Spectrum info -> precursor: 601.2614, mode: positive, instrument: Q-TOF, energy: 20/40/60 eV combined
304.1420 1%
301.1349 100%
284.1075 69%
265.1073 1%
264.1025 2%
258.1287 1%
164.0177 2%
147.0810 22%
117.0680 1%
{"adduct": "[2M+H]+", "neutral_mass": "300.1274", "formula": "C17H17FN2O2", "smiles": "CCCc1ccc(C(=O)Nc2cc(C(N)=O)ccc2F)cc1"}
